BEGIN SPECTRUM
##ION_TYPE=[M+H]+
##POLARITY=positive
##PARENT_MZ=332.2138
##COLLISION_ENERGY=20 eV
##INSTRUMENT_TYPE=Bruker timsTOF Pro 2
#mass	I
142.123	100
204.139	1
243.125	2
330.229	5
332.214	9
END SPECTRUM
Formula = C19H26FN3O
Smiles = CN(Cc1ccc(F)c2cccnc12)CC1CCN(CCO)CC1
